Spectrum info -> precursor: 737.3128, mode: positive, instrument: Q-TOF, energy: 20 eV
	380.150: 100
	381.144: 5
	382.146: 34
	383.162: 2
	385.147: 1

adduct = [2M+Na]+
neutral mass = 357.1608
formula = C20H24ClN3O
fragments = 380.150 C20H24ClN3NaO+
